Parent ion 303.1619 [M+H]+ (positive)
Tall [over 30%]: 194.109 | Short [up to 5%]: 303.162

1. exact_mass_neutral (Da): 302.1543
2. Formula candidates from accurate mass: C16H19FN4O (+1.1 ppm), C8H23FN6O3S (+3.3 ppm), C19H18N4 (+4.9 ppm); 11 CHNOPSFCl formulas within 5 ppm
3. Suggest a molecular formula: C16H19FN4O
4. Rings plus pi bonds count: 9
5. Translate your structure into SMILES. c1(OCC2CCN(c3ncncc3F)CC2)ccncc1C
6. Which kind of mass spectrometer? Orbitrap ID-X
7. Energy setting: 15% (normalized)
